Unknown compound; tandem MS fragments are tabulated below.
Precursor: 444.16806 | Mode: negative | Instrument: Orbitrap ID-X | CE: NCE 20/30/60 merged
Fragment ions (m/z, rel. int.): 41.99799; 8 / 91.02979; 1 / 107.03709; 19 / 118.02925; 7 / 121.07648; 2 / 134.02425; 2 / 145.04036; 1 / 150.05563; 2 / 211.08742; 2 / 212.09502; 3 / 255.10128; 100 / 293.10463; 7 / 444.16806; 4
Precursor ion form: [M-H]-
Formula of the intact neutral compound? C24H23N5O4
SMILES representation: COc1ccc(-c2nnc(COc3ccc(NC(=O)c4n[nH]c5c4CCCC5)cc3)o2)cc1
